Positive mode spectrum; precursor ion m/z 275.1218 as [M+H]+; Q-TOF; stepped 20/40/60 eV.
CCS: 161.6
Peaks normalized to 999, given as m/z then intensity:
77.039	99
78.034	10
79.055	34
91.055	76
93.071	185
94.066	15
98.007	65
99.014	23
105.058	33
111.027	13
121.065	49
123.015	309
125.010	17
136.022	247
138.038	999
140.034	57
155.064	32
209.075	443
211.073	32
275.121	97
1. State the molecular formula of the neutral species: C15H18N2OS
2. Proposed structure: O=C(NC(c1nccs1)C1CC1)C1CC2C=CC1C2
